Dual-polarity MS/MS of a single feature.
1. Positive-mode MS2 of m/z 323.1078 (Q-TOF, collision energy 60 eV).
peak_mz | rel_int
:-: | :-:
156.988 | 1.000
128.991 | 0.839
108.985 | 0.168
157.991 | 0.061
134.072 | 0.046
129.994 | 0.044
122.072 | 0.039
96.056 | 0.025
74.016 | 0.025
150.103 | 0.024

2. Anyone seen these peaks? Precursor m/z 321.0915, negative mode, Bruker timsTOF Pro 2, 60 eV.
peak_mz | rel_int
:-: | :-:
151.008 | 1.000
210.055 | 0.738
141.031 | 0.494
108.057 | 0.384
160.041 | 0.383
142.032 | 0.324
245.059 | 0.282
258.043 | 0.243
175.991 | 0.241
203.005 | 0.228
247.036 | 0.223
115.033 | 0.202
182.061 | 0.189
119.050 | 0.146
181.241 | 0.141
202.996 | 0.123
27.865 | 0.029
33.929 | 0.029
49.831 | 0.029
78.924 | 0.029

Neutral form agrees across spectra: 322.1005 from 323.1078 as [M+H]+, 322.0988 from 321.0915 as [M-H]-.
Question: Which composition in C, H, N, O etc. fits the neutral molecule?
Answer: C15H16ClFN4O
Question: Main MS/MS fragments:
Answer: from the [M+H]+ precursor, 128.991 C6H3ClF+
Question: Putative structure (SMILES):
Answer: Cc1nc(C2CCCCN2C(=O)c2cc(Cl)ccc2F)n[nH]1
